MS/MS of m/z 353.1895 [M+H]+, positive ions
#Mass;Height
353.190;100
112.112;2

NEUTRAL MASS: 352.1821
CANDIDATE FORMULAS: C18H28N2O3S (+0.5 ppm), C16H30F2N2S2 (+1.1 ppm), C8H24ClF3N10 (-1.1 ppm), C17H33ClO3S (-4.7 ppm); 26 CHNOPSFCl formulas within 5 ppm
FORMULA: C18H28N2O3S
CLASS: Benzenoids > Benzene and substituted derivatives > Benzenesulfonamides
SMILES: CC1CCN(CCC2CCCN2S(=O)(=O)c2cccc(O)c2)CC1
INSTRUMENT: Orbitrap ID-X
COLLISION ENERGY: 20% (normalized)
